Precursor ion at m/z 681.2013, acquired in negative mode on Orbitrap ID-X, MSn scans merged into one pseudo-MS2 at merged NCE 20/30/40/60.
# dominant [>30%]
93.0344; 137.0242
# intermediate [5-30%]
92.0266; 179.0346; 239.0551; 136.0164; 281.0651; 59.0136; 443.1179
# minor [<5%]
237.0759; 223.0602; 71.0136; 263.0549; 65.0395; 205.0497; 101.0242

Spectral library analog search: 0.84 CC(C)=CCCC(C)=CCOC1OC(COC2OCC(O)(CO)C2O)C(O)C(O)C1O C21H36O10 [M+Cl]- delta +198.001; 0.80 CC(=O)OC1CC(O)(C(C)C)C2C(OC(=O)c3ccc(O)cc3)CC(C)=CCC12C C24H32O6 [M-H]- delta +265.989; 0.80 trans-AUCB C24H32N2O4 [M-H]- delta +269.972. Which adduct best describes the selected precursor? [M-H]-. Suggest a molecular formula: C31H38O17. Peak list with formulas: 137.0242 C7H5O3-, 93.0344 C6H5O-, 92.0266 C6H4O-. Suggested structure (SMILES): COc1cc(C=CC(=O)OC2C(O)C(CO)OC2(CO)OC2OC(COC(=O)c3ccc(O)cc3)C(O)C(O)C2O)cc(OC)c1OC. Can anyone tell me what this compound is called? Tenuifoliside A. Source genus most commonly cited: Polygala.
